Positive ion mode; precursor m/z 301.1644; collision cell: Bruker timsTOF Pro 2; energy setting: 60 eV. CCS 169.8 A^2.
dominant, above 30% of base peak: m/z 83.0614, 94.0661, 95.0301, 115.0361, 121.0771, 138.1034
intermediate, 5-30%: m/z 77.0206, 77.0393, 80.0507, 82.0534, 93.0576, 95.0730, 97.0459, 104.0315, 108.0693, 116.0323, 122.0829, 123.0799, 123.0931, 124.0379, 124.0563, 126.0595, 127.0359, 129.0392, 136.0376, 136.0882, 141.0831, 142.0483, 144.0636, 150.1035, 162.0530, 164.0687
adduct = [M+H]+
neutral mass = 300.1562
fragments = 138.1034 C7H12N3+; 115.0361 C6H5F2+; 94.0661 C6H8N+
formula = C14H19F3N4
rdbe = 6
smiles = CCc1nc(C)cc(NCC23CNCC2(C(F)(F)F)C3)n1
